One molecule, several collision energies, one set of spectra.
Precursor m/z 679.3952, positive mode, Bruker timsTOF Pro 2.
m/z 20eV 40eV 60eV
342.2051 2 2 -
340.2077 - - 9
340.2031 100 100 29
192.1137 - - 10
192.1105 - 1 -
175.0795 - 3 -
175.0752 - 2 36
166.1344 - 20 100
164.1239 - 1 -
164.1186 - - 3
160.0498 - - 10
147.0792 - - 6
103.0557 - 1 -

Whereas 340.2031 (C20H26N3O2+) is the most intense fragment under gentle conditions, 166.1344 (C9H16N3+) prevails under harsh ones.
{"adduct": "[2M+H]+", "formula": "C20H25N3O2", "smiles": "COc1ccccc1C1CC1C(=O)N1CCCC(c2cc(C)[nH]n2)C1"}
